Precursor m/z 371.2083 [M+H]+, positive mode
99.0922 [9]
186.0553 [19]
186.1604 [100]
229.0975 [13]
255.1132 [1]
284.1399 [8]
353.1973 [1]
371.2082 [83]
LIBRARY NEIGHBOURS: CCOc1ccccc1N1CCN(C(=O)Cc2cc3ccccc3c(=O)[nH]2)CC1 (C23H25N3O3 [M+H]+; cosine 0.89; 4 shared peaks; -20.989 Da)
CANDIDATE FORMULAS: C17H35FO3S2 (-0.4 ppm), C13H26N10OS (-0.4 ppm), C20H26N4O3 (+1.4 ppm), C20H26F4N2 (-5.9 ppm), C8H23F5N10O (+9.1 ppm); 57 CHNOPSFCl formulas within 10 ppm
FORMULA: C20H26N4O3
GROUPS: amide; tertiary amine; benzene ring; pyridine; piperazine
SMILES: Cc1cccc2c(O)c(C(=O)N3CCN(CC(=O)NC(C)C)CC3)cnc12
NAME: 2-[4-(4-hydroxy-8-methylquinoline-3-carbonyl)piperazin-1-yl]-N-(propan-2-yl)acetamide
INSTRUMENT: Bruker timsTOF Pro 2
COLLISION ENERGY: 20 eV
CCS: 195.2
